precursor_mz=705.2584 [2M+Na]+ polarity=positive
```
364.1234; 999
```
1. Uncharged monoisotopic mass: 341.1340
2. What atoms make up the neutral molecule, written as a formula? C19H17F2N3O
3. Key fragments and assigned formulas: 364.1234 C19H17F2N3NaO+
4. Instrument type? Bruker timsTOF Pro 2
5. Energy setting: 40 eV
6. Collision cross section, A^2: 253.6
